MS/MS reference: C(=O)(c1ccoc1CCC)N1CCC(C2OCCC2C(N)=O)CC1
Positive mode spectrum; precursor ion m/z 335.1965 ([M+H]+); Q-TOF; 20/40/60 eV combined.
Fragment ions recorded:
30-100%:
137.060 [C8H9O2+] 335.197 [C18H27N2O4+]
5-30%:
109.029 [C6H5O2+] 91.055 [C7H7+] 81.070 [C6H9+]
0-5%:
79.055 [C6H7+] 109.065 [C7H9O+] 119.050 [C8H7O+] 108.021 [C6H4O2+] 181.134 [C10H17N2O+] 81.034 [C5H5O+]
CCS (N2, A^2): 176.1
